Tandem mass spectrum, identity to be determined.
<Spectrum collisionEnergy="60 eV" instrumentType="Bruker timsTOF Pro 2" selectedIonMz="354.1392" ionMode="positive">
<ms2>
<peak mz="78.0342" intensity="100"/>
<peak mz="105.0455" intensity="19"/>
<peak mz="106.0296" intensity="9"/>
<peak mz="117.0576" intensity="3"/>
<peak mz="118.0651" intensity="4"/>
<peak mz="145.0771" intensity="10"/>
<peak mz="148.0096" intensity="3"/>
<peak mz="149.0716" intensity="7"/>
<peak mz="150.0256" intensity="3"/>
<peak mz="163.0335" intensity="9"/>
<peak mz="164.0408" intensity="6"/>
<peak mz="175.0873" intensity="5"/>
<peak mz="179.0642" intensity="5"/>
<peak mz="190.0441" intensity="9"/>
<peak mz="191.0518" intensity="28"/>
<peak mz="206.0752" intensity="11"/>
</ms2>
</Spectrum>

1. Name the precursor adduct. [M+H]+
2. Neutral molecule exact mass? 353.1310
3. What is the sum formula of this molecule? C18H19N5OS
4. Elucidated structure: CCc1cc2c(N3CCN(C(=O)c4ccccn4)CC3)ncnc2s1
5. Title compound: 1-{6-ethylthieno[2,3-d]pyrimidin-4-yl}-4-(pyridine-2-carbonyl)piperazine
